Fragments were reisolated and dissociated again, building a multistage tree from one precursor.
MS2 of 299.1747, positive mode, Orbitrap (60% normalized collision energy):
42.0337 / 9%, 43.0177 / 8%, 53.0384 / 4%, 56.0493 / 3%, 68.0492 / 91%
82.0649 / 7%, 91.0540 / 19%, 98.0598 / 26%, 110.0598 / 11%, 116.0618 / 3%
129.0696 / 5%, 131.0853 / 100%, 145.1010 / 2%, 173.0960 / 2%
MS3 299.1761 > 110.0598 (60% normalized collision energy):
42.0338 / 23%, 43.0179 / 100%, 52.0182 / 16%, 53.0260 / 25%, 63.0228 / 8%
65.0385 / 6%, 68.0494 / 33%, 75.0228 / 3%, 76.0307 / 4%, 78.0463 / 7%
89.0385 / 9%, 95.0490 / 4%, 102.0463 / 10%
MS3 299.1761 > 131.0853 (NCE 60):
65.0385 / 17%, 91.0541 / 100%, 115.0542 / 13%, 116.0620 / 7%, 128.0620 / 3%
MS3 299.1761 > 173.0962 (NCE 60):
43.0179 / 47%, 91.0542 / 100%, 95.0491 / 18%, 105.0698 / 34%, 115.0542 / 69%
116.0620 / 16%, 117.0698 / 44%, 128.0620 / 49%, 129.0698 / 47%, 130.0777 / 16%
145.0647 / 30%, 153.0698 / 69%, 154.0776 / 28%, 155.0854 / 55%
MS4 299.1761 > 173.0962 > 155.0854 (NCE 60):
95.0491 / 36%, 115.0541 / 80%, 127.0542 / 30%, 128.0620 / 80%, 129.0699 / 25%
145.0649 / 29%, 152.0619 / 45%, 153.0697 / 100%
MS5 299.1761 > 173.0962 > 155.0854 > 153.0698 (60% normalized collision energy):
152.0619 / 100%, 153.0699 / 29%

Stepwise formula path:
C18H23N2O2+ -(C12H15NO)-> C6H8NO+
C18H23N2O2+ -(C8H12N2O2)-> C10H11+
C18H23N2O2+ -(C6H10N2O)-> C12H13O+ -(H2O)-> C12H11+ -(H2)-> C12H9+
Question: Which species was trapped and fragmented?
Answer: [M+H]+
Question: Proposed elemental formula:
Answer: C18H22N2O2
Question: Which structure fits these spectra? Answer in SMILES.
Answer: Cc1noc(C)c1CNC(=O)CC1CCCc2ccccc21
